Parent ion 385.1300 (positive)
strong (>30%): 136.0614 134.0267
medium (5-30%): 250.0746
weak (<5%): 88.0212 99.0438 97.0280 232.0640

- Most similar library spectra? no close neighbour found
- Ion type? [M+H]+
- What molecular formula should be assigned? C14H20N6O5S
- Precursor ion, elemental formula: C14H21N6O5S+
- Telltale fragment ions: 136.0614 = protonated adenine
- Which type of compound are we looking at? 5-deoxy-5-thionucleosides
- Assigned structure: OC(=O)C(N)CCSCC1OC(n2cnc3c(N)ncnc32)C(O)C1O
- Name: S-adenosylhomocysteine
- Which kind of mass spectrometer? Orbitrap ID-X
- Which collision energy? NCE 20%
